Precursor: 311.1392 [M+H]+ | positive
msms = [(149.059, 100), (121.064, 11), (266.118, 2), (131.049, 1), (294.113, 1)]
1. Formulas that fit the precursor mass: C18H18N2O3 (+0.6 ppm), C16H20F2N2S (+1.3 ppm), C11H18N8OS (-1.6 ppm), C10H22N4O5S (+2.7 ppm), C12H19N6O2P (+3.9 ppm); 21 CHNOPSFCl formulas within 5 ppm
2. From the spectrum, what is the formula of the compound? C18H18N2O3
3. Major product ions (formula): 149.059 C9H9O2+; 121.064 C8H9O+
4. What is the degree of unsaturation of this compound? 11
5. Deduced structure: CCOc1ccccc1C(=O)N1c2ccccc2CC1C(N)=O
6. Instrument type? Orbitrap ID-X
7. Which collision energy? NCE 20
